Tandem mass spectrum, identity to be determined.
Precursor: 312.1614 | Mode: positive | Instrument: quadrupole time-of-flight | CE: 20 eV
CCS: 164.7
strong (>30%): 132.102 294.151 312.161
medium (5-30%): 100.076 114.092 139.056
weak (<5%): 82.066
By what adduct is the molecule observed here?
[M+H]+
What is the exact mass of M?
311.1533
Which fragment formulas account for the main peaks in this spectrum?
294.151 C16H21FNO3+, 139.056 C8H8FO+, 132.102 C6H14NO2+, 114.092 C6H12NO+, 100.076 C5H10NO+
Annotation, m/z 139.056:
C8H8FO+
Loss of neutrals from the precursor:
H2O (water) to 294.151
MolecularFormula:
C16H22FNO4
double_bond_equivalents:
6
What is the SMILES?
COc1ccc(CCC(=O)N2CC(OC)CC2CO)cc1F
